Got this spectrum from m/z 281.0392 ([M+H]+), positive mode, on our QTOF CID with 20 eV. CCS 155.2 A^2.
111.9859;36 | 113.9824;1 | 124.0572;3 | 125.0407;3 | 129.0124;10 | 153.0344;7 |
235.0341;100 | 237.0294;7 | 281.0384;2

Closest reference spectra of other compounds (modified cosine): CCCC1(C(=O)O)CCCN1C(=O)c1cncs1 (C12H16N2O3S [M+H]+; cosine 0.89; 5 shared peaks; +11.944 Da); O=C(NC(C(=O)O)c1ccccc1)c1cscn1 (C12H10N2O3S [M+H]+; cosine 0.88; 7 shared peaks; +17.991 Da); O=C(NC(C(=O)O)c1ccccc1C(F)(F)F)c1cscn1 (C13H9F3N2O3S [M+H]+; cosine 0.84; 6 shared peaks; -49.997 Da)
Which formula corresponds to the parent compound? C12H9FN2O3S
Main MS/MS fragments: 235.0341 C11H8FN2OS+; 153.0344 C8H6FO2+; 124.0572 C7H7FN+
Total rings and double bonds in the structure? 9
Deduced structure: s1cnc(C(=O)NC(C(=O)O)c2ccccc2F)c1
Proposed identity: 2-(2-fluorophenyl)-2-[(1,3-thiazol-4-yl)formamido]acetic acid
